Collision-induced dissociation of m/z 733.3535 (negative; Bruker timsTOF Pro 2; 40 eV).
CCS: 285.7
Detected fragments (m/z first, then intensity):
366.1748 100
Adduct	[2M-H]-
Formula	C20H22FN5O
